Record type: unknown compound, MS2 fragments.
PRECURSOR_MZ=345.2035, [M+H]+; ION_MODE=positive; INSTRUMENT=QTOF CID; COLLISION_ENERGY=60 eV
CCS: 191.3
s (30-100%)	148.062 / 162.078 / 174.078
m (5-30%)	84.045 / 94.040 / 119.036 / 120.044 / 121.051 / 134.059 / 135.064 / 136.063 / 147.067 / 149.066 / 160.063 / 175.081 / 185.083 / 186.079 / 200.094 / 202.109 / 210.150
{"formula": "C17H24N6O2", "smiles": "C1(C)CN(C(=O)C2CCN(c3ncnc4nc[nH]c34)CC2)CC(C)O1", "name": "6-[4-(2,6-dimethylmorpholine-4-carbonyl)piperidin-1-yl]-7H-purine"}
